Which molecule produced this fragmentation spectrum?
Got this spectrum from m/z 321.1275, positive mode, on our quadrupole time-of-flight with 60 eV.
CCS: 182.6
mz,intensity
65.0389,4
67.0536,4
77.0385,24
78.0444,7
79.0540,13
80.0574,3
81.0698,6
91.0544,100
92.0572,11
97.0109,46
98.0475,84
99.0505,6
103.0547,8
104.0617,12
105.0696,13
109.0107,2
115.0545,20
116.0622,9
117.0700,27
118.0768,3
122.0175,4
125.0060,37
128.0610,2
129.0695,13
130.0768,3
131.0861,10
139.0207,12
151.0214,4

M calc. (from [M+H]+): 321.1275 - 1.0073 = 320.1202 Da
Accurate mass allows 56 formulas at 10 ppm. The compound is C16H20N2O3S (+2.4 ppm, 8 rings plus double bonds).
Peak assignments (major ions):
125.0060 C6H5OS+, loss of C10H16N2O2
117.0700 C9H9+, loss of C7H12N2O3S
115.0545 C9H7+, loss of C7H14N2O3S
98.0475 C4H6N2O+, loss of C12H15O2S
97.0109 C5H5S+, loss of C11H16N2O3
91.0544 C7H7+, loss of C9H14N2O3S; benzyl/tropylium
77.0385 C6H5+, loss of C10H16N2O3S; phenyl
Fragment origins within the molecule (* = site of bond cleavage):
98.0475 *Cc1nc(C)no1
77.0385 *c1ccc(*)cc1
Assigned: 5-[(4-cyclohexylbenzenesulfonyl)methyl]-3-methyl-1,2,4-oxadiazole / C16H20N2O3S / Cc1noc(CS(=O)(=O)c2ccc(C3CCCCC3)cc2)n1
